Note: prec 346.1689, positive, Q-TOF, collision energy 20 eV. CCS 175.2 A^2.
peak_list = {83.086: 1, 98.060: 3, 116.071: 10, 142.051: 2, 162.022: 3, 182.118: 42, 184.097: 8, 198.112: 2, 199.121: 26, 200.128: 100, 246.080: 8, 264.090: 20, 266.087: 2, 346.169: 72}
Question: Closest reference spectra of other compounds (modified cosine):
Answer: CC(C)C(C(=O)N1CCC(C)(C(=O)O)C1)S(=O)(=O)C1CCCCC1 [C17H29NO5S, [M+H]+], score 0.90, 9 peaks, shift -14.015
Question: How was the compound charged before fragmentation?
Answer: [M+H]+
Question: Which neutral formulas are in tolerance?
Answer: C16H27NO5S (+1.8 ppm), C14H30ClFNO3P (-5.7 ppm), C13H29Cl2N3O3 (+8.8 ppm); 47 CHNOPSFCl formulas within 10 ppm
Question: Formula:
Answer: C16H27NO5S
Question: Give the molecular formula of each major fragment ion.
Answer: 264.090 C10H18NO5S+, 246.080 C10H16NO4S+, 200.128 C10H18NO3+, 199.121 C10H17NO3+, 184.097 C9H14NO3+, 182.118 C10H16NO2+, 116.071 C5H10NO2+, 98.060 C5H8NO+
Question: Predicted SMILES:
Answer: CC(C)C(C(=O)N1CCC(C(=O)O)C1)S(=O)(=O)C1CCCCC1
